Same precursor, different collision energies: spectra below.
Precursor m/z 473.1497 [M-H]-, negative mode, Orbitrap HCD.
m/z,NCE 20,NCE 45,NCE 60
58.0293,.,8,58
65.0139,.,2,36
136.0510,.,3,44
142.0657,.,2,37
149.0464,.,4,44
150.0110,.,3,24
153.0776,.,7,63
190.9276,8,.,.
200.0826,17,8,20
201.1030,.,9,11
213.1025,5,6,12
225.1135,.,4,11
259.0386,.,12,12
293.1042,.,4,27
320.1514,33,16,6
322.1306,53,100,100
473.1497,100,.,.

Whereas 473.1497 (C25H22ClN6O2-) is the most intense fragment under gentle conditions, 322.1306 (C17H16N5O2-) prevails under harsh ones.
{"fragments": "322.1306 C17H16N5O2-, 293.1042 C16H13N4O2-, 259.0386 C12H8ClN4O-, 225.1135 C13H13N4-, 213.1025 C13H13N2O-, 201.1030 C12H13N2O-, 149.0464 C6H5N4O-, 142.0657 C10H8N-", "formula": "C25H23ClN6O2", "name": "4-[7-(4-CHLOROPHENYL)-8-OXO-7H,8H-[1,2,4]TRIAZOLO[4,3-A]PYRAZIN-3-YL]-N-[2-(1H-INDOL-3-YL)ETHYL]BUTANAMIDE", "smiles": "O=C(CCCc1nnc2c(=O)n(-c3ccc(Cl)cc3)ccn12)NCCc1c[nH]c2ccccc12"}
